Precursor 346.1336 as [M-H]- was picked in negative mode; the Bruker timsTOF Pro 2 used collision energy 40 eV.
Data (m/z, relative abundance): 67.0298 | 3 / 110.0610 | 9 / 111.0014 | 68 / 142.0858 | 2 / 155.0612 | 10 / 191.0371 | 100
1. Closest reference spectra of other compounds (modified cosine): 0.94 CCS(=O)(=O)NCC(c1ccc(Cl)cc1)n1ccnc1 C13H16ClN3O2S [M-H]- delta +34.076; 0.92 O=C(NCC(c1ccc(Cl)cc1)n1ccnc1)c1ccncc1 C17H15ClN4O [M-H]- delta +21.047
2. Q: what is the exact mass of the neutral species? 347.1401
3. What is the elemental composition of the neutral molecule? C18H22ClN3O2
4. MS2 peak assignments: 191.0371 C10H8ClN2-; 155.0612 C10H7N2-; 111.0014 C6H4Cl-; 110.0610 C6H8NO-; 67.0298 C3H3N2-
5. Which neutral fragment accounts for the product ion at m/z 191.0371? C8H13NO2
6. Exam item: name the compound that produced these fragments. N-[2-(4-chlorophenyl)-2-(1H-imidazol-1-yl)ethyl]-1-methoxycyclopentane-1-carboxamide
7. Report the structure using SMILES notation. COC1(C(=O)NCC(c2ccc(Cl)cc2)n2ccnc2)CCCC1
